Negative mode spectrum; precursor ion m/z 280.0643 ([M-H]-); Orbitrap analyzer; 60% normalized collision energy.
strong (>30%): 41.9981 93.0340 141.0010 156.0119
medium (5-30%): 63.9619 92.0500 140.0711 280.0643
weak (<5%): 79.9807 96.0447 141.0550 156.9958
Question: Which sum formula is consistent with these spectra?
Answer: C13H15NO4S
Question: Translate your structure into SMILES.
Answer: C1CC2CC(C(=O)NS(=O)(=O)c3ccccc3)C1O2
